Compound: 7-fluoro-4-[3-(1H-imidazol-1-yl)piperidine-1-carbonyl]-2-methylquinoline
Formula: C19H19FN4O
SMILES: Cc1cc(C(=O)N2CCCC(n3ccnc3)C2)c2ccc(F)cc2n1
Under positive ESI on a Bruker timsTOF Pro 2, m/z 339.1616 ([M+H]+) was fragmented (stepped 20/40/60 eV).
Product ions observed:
160.056,100
188.051,69
339.162,52
271.125,44
134.041,20
133.045,17
140.049,8
158.041,7
